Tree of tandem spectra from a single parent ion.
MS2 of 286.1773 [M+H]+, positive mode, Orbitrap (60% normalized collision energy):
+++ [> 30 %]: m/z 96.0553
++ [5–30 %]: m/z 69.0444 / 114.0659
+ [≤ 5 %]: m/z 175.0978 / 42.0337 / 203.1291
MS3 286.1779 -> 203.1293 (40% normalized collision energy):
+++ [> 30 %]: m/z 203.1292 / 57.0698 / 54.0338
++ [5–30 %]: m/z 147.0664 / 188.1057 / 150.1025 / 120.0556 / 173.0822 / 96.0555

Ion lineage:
C14H20N7+ -(C3H5N3)-> C11H15N4+
FORMULA: C14H19N7
SMILES: Cn1ncc(CNc2nccn3nc(C(C)(C)C)cc23)n1
